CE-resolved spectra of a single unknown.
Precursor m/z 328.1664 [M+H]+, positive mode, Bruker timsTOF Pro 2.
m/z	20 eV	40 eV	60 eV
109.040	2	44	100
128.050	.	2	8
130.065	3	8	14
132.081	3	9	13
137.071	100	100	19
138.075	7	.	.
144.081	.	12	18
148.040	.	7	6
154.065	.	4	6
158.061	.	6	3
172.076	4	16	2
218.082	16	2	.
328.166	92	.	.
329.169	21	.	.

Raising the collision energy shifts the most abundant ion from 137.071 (C7H9N2O+) to 109.040 (C5H5N2O+).
FRAGMENTS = 218.082 C12H12NO3+; 172.076 C11H10NO+; 144.081 C10H10N+; 137.071 C7H9N2O+; 132.081 C9H10N+; 130.065 C9H8N+; 109.040 C5H5N2O+
FORMULA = C18H21N3O3
SMILES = CCn1ncc(C(=O)N2CCC(CC(=O)O)c3ccccc32)c1C
